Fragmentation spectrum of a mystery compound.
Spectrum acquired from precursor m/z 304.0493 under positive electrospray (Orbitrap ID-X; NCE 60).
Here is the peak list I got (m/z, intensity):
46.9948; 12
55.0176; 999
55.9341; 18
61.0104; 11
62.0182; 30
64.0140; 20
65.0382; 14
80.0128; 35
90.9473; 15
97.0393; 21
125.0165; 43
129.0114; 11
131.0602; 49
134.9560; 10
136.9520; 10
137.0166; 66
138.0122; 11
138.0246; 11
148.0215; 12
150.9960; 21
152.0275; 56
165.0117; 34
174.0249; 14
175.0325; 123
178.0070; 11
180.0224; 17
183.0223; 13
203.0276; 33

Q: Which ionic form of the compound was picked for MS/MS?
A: [M+H]+
Q: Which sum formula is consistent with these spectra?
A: C12H9N5O3S
Q: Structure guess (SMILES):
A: NC(=O)c1ccc(=O)n(Cc2cc(=O)n3ccsc3n2)n1
